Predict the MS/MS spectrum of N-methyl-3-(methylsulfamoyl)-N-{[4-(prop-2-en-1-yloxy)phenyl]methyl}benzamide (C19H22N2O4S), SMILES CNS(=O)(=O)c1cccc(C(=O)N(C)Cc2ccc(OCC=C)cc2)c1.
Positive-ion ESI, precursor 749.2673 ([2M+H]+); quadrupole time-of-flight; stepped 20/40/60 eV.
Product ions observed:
mz: 91.054 119.085 129.070 147.081 198.022 241.064
INTENSITY: 4 5 2 100 10 7
